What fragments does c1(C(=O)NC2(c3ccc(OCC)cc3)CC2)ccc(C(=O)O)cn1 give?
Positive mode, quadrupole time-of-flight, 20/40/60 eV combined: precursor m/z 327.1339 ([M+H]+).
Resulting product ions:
m/z 77.0386 9; 79.0543 12; 103.0546 10; 105.0704 56; 122.0241 25; 133.0653 45; 161.0968 100; 327.1349 32
